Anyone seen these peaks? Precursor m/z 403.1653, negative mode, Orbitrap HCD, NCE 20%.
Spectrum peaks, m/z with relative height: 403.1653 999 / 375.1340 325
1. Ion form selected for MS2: [M-H]-
2. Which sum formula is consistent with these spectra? C24H24N2O4
3. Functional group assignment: amide, lactam, methoxy, benzene ring
4. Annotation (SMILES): CCOc1ccc2ccccc2c1C(=O)Nc1ccc(N2CCCC2=O)c(OC)c1
